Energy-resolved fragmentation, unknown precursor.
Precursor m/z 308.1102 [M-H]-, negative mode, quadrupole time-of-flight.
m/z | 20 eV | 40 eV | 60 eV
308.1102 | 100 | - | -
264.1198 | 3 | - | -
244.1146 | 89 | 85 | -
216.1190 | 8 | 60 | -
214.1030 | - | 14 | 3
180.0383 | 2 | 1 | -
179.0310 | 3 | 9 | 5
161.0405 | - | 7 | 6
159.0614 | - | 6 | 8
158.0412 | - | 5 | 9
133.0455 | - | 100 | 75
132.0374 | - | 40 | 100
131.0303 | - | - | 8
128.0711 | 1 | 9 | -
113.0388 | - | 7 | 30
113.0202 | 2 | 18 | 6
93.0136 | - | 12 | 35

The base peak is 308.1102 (C16H16F2NO3-) when the collision energy is low and 132.0374 (C9H5F-) when it is high.
{"fragments": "244.1146 C15H15FNO-; 216.1190 C14H15FN-; 214.1030 C14H13FN-; 133.0455 C9H6F-; 132.0374 C9H5F-; 113.0388 C9H5-; 113.0202 C6H3F2-; 93.0136 C6H2F-", "formula": "C16H17F2NO3", "name": "(2R)-1-[2-(2,4-difluorophenyl)cyclopropanecarbonyl]piperidine-2-carboxylic acid", "smiles": "O=C(O)C1CCCCN1C(=O)C1CC1c1ccc(F)cc1F"}
